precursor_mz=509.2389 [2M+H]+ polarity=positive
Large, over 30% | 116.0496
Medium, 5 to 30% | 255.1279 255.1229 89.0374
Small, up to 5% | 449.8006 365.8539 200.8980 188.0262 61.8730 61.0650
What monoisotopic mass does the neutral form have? 254.1168
Formula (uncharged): C14H14N4O
Composition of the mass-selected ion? C28H29N8O2+
What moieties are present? nitrile, benzene ring
Elucidated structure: N#Cc1ccc(CNc2nnc(CC3CC3)o2)cc1
Which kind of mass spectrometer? Bruker timsTOF Pro 2
Which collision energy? 60 eV
Collision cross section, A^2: 225.8
